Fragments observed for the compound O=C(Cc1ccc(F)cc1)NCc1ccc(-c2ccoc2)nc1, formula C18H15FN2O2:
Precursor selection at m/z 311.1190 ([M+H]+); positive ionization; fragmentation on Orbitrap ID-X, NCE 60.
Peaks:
{m/z 109.045 intensiteit 37 (C7H6F+) / m/z 130.065 intensiteit 50 (C9H8N+) / m/z 131.049 intensiteit 11 (C9H7O+) / m/z 131.073 intensiteit 12 (C9H9N+) / m/z 158.060 intensiteit 100 (C10H8NO+) / m/z 159.068 intensiteit 14 (C10H9NO+) / m/z 173.071 intensiteit 11 (C10H9N2O+) / m/z 175.087 intensiteit 15 (C10H11N2O+)}
